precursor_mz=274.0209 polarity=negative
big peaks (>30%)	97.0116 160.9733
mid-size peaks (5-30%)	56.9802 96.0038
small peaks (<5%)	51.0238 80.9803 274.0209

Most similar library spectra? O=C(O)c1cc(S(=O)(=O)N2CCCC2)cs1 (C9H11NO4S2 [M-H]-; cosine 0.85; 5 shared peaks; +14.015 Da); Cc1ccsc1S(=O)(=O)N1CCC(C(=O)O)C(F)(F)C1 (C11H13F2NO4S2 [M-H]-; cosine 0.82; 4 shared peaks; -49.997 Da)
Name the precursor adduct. [M-H]-
What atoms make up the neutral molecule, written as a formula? C10H13NO4S2
Exercise: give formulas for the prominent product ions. 160.9733 C5H5O2S2-; 97.0116 C5H5S-; 96.0038 C5H4S-
Enter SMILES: Cc1ccc(S(=O)(=O)N2CCCC2C(=O)O)s1
Which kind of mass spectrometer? Orbitrap ID-X, MSn scans merged into one pseudo-MS2
Collision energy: merged NCE 20/30/40/60
